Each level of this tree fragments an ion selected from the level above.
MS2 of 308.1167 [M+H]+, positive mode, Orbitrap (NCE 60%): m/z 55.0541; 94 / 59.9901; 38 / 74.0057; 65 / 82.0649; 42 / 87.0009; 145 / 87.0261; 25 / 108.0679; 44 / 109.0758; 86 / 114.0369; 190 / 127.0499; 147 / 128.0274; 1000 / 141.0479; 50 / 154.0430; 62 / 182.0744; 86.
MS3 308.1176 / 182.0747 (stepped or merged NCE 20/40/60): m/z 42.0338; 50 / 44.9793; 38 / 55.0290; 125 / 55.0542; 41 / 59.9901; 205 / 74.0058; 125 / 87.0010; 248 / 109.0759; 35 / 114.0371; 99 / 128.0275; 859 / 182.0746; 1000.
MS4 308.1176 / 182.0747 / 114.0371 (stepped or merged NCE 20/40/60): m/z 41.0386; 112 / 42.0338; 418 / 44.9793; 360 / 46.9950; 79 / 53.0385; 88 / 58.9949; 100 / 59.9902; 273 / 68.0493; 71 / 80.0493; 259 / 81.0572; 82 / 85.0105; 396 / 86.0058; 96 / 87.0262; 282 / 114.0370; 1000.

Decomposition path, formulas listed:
C13H18N5O2S+, minus C5H6N2O2 gives C8H12N3S+
Write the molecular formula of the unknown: C13H17N5O2S
Top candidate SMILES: COc1cnc(OC2CCN(c3nc(C)ns3)CC2)nc1
